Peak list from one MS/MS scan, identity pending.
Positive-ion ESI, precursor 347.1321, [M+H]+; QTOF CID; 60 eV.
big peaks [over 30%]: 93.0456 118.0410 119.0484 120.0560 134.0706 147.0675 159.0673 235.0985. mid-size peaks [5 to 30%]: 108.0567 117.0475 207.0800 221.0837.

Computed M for [M+H]+: 347.1321 - 1.0073 = 346.1248
Neutral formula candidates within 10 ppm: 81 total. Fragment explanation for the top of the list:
C10H16F2N10S 0.0 ppm, 100%
C20H18N4S -1.1 ppm, 100%
C14H17F3N4O3 -1.3 ppm, 100%
C17H16F2N4O2 +2.0 ppm, 100%
Tie-break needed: C17H16F2N4O2 = C20H18N4S on fragment coverage. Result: C17H16F2N4O2 (+2.0 ppm, RDBE 11).
Diagnostic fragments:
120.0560 C6H6N3+, loss of C11H11F2NO2
119.0484 C8H7O+, loss of C9H10F2N4O
Formula C17H16F2N4O2 - structure [nH]1ccc2c(N3CCOC(c4cccc(OC(F)F)c4)C3)ncnc12.
